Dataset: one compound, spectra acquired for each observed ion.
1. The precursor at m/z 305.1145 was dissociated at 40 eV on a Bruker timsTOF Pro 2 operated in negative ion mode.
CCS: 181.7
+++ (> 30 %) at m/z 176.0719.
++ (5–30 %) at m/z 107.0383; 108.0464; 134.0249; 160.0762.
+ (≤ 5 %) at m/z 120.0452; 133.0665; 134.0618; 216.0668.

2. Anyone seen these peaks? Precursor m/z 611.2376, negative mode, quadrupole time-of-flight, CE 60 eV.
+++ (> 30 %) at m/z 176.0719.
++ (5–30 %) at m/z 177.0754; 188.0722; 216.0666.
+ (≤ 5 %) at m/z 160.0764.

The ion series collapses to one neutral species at 306.1218 from 305.1145 as [M-H]-, 306.1224 from 611.2376 as [2M-H]-.
Formula: C15H18N2O5
Fragments: from the [M-H]- precursor, 176.0719 C10H10NO2-; 160.0762 C10H10NO-; 134.0249 C7H4NO2-; 108.0464 C6H6NO-; 107.0383 C6H5NO-
Smiles: CN(CC(=O)O)C(=O)COc1ccc(N2CCCC2=O)cc1
